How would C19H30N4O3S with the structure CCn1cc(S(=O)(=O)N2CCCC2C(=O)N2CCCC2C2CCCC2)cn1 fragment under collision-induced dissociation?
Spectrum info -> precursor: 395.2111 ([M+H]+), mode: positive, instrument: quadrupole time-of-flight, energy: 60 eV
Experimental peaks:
159.0230: 1.000
111.0556: 0.085 (C5H7N2O+)
130.9914: 0.074 (C3H3N2O2S+)
161.0193: 0.058
95.0607: 0.047 (C5H7N2+)
70.0655: 0.034 (C4H8N+)
CCS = 194.8
